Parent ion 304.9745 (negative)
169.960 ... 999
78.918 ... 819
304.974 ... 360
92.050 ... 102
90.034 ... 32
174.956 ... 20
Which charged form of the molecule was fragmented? [M-H]-. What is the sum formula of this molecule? C13H11BrN2S. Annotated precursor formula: C13H10BrN2S-. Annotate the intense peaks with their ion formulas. 169.960 C6H5BrN-, 92.050 C6H6N-, 90.034 C6H4N-, 78.918 Br-. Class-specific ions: 78.918 = bromide. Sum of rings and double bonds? 9. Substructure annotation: aniline nitrogen; benzene ring; aryl bromide. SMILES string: S=C(Nc1ccccc1)Nc1ccccc1Br. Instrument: Orbitrap ID-X. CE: merged NCE 15/20/60.
